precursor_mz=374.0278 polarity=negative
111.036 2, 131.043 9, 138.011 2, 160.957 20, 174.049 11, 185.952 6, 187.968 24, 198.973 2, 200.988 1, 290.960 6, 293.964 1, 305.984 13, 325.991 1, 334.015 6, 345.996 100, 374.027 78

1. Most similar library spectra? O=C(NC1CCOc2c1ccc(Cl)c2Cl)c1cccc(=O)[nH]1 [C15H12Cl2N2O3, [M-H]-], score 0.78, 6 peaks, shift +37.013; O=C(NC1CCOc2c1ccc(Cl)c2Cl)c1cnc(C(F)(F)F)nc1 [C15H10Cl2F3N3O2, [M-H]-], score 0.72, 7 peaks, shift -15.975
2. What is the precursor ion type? [M-H]-
3. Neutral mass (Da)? 375.0353
4. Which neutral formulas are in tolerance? C15H13Cl2F2N3O2 (-0.6 ppm), C14H15FNO6PS (+2.4 ppm), C10H16Cl2F5N3S (-3.0 ppm), C11H6ClF4N9 (-5.3 ppm); 158 CHNOPSFCl formulas within 10 ppm
5. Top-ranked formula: C15H13Cl2F2N3O2
6. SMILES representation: Cn1ncc(C(=O)NC2CCOc3c2ccc(Cl)c3Cl)c1C(F)F
7. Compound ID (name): N-(7,8-dichloro-3,4-dihydro-2H-1-benzopyran-4-yl)-5-(difluoromethyl)-1-methyl-1H-pyrazole-4-carboxamide
8. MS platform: Bruker timsTOF Pro 2
9. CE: stepped 20/40/60 eV
10. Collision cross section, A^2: 192.8
